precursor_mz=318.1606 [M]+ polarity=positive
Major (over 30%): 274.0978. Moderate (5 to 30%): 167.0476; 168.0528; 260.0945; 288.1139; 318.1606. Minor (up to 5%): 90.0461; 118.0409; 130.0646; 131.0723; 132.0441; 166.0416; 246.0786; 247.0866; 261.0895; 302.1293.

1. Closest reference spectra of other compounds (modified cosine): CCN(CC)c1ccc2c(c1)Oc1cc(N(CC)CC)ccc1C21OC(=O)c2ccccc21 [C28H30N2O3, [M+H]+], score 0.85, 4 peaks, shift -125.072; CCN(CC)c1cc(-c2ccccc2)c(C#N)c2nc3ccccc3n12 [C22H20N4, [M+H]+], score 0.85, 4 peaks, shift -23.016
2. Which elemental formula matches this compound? C20H20N3O+
3. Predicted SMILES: c12ccccc1c1nc3ccc(=[N+](CC)CC)cc-3oc1cc2N
4. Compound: nile blue(1+)
5. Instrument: Orbitrap ID-X
6. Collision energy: NCE 60
